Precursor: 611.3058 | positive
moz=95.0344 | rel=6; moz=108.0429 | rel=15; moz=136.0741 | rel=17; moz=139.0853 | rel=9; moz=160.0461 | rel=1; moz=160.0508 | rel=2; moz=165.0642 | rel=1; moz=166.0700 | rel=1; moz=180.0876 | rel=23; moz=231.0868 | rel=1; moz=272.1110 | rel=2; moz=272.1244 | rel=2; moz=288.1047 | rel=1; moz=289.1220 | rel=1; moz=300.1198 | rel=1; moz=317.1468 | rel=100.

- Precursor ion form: [2M+Na]+
- Which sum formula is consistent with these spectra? C15H22N2O4
- Product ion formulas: 317.1468 C15H22N2NaO4+, 139.0853 C5H12N2NaO+, 136.0741 C6H11NNaO+, 108.0429 C4H7NNaO+
- Rings/DBs: 6
- Molecular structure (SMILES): CCOc1ccccc1OCC(=O)NCC(C)(C)C(N)=O
- MS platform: Bruker timsTOF Pro 2
- Energy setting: 60 eV
- CCS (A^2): 249.2
